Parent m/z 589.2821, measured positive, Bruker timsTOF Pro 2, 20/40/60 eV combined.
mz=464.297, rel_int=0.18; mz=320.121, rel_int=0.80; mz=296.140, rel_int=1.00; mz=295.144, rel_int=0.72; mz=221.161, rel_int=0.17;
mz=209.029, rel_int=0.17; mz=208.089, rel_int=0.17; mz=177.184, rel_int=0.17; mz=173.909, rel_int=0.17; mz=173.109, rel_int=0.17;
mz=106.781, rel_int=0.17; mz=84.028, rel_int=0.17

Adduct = [2M+H]+
Formula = C15H19FN2O3
Smiles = CC1CN(C(=O)c2ccc(N(C)C)cc2F)CC1C(=O)O
